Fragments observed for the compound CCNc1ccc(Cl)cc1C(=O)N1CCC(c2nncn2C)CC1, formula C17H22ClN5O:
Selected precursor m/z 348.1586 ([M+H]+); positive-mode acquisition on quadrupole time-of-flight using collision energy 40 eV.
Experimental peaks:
+++ above 30% of base peak:
164.0266,167.1296
++ 5-30%:
182.0373
+ below 5%:
82.0659,140.0265,147.0685,150.1034,165.1138,193.1091
Collision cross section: 177.1
